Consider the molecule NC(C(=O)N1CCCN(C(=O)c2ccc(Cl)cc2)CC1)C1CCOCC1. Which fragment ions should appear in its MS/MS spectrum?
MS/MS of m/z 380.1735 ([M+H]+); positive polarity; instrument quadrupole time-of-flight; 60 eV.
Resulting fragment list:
[pico 67.0551 intens. 6; pico 77.0394 intens. 3; pico 79.0551 intens. 6; pico 81.0582 intens. 2; pico 84.0813 intens. 4; pico 96.0809 intens. 2; pico 97.0652 intens. 29; pico 111.0002 intens. 17; pico 114.0919 intens. 5; pico 138.9946 intens. 100; pico 196.0519 intens. 3]
